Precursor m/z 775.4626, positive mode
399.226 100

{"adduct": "[2M+Na]+", "formula": "C21H32N2O4", "fragments": "399.226 C21H32N2NaO4+", "instrument": "Bruker timsTOF Pro 2", "collision_energy": "60 eV", "ccs": "283.9"}
